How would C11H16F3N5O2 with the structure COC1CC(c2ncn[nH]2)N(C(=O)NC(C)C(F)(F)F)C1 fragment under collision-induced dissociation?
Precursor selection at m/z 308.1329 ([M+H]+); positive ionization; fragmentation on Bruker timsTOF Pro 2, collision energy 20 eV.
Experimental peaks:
weak (<5%): 100.039
medium (5-30%): 96.056, 100.076, 137.083, 195.088, 308.133
strong (>30%): 169.109
